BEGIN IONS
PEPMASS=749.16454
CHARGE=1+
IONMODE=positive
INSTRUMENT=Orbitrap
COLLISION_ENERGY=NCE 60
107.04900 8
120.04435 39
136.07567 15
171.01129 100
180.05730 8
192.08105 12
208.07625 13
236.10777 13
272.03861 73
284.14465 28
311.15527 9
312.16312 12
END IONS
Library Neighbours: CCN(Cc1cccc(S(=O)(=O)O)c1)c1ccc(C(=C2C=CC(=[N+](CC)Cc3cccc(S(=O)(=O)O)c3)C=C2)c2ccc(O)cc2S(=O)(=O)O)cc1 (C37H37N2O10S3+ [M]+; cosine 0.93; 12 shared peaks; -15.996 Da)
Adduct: [M+H]+
Neutral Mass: 748.1583
Formula: C37H36N2O9S3
Fragments: 272.03861 C14H10NO3S+; 171.01129 C7H7O3S+
Smiles: CCN(Cc1cccc(S(=O)(=O)[O-])c1)c1ccc(C(=C2C=CC(=[N+](CC)Cc3cccc(S(=O)(=O)O)c3)C=C2)c2ccccc2S(=O)(=O)O)cc1
Name: Brillant blue
